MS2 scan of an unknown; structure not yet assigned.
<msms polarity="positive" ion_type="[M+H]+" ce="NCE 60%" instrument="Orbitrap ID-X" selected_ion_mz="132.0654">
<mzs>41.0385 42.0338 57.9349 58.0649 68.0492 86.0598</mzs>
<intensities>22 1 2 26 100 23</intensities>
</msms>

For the [M+H]+ case the neutral comes to 132.0654 - 1.0073 = 131.0581 Da.
Single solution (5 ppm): C5H9NO3, -0.9 ppm, RDBE 2.
Diagnostic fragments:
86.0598 C4H8NO+, loss of formic acid (or H2O + CO) (CH2O2)
68.0492 C4H6N+, loss of CH4O3
58.0649 C3H8N+, loss of C2H2O3
41.0385 C3H5+, loss of C2H5NO3
Interpreted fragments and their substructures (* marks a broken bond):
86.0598 *C1CC(O)CN1
68.0492 *C1CNC(*)C1
Solution: L-Hydroxyproline (C5H9NO3), SMILES O=C(O)C1CC(O)CN1.
No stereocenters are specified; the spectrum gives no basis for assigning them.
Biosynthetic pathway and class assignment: Amino acids and Peptides / Small peptides
